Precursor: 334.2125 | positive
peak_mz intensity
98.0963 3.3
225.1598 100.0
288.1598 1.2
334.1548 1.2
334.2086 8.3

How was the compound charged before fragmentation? [M+H]+
Which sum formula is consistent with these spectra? C18H27N3O3
Which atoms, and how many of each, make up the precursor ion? C18H28N3O3+
Annotation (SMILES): Cc1cc(OCC2CCCN(C(=O)NC3CCOCC3)C2)ccn1
Instrument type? Orbitrap ID-X
Which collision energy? 15% (normalized)
